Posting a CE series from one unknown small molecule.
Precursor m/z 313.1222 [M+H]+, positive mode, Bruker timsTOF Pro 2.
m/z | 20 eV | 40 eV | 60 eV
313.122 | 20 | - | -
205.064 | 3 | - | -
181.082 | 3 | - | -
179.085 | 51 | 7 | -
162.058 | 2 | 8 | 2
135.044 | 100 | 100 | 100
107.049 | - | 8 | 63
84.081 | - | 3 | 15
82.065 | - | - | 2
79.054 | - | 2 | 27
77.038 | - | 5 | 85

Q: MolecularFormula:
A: C14H20N2O4S
Q: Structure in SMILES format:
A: S(C)(=O)(=O)N1CCC(CNC(=O)c2ccc(C)cc2O)C1
